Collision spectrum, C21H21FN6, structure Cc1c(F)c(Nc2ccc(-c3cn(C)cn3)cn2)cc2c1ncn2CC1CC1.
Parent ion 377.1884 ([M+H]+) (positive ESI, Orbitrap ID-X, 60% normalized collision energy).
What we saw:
strong (>30%): 315.135 303.135 302.127
medium (5-30%): 307.110 301.120 173.082 146.071 55.054
